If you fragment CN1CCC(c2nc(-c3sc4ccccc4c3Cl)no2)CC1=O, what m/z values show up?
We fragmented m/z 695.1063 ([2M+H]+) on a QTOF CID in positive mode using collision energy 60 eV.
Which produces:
84.0823 [2.4]
94.0660 [2.7]
96.0452 [10.2]
112.0761 [41.5]
122.0591 [4.8]
140.0711 [100.0]
CCS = 238.8
